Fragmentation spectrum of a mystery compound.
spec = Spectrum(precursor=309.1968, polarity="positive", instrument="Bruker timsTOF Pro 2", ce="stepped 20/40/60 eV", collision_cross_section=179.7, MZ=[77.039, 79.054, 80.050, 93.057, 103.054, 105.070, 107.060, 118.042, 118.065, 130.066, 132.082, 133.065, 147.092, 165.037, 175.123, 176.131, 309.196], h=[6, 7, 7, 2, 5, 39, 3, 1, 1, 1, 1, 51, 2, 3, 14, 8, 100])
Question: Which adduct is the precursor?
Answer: [M+H]+
Question: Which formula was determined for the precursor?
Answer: C20H25N2O+
Question: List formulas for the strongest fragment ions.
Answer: 175.123 C11H15N2+; 133.065 C9H9O+; 105.070 C8H9+
Question: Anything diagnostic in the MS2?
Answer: 77.039 = phenyl
Question: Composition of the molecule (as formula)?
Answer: C20H24N2O
Question: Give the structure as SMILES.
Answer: Cc1cccc(C(=O)N2CCCCCC2c2ccncc2)c1C
